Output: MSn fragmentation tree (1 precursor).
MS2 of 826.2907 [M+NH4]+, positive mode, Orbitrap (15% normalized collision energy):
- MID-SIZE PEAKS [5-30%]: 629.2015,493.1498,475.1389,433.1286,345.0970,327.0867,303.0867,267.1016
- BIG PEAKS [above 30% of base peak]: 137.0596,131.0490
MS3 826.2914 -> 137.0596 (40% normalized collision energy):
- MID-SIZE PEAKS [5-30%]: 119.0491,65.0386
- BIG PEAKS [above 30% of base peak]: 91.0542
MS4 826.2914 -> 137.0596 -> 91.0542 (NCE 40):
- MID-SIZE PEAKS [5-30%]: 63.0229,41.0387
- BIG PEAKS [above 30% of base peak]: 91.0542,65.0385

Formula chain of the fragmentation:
C41H48NO17+ -(C33H39NO15)-> C8H9O2+ -(CH2O2)-> C7H7+
What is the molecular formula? C41H44O17
Propose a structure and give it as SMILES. O=C(C=Cc1ccccc1)OCC=C1C(OC2OC(CO)C(O)C(O)C2O)OC=C(C(=O)OCCc2ccc(O)c(O)c2)C1CC(=O)OCCc1ccc(O)c(O)c1
